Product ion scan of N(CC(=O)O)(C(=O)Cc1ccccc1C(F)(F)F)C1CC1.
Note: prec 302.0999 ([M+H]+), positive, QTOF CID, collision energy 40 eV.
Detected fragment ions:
(159.0421,999) [C8H6F3+]
(109.0457,111)
(70.0659,70) [C4H8N+]
(116.0711,26) [C5H10NO2+]
(148.0570,21)
CCS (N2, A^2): 158.5
